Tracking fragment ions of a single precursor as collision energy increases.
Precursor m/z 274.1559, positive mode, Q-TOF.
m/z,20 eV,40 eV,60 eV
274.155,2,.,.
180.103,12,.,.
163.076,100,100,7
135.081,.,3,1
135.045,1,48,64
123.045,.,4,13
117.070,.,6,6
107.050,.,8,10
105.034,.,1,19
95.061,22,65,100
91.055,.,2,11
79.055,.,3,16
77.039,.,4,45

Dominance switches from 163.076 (C10H11O2+) to 95.061 (C5H7N2+) across the collision energy range.
adduct: [M+H]+
formula: C15H19N3O2
smiles: Cc1n[nH]cc1CNCc1cccc2c1OCCCO2
